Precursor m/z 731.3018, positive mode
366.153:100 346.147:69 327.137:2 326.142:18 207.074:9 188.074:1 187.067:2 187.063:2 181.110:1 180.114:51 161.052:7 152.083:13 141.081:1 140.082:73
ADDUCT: [2M+H]+
FORMULA: C17H18F3N5O
PRECURSOR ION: C34H37F6N10O2+
FRAGMENTS: 366.153 C17H19F3N5O+; 346.147 C17H18F2N5O+; 140.082 C6H10N3O+
SMILES: N#Cc1ccc(C(F)(F)F)c(NCCCn2nc3n(c2=O)CCCC3)c1
INSTRUMENT: Bruker timsTOF Pro 2
COLLISION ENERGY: stepped 20/40/60 eV
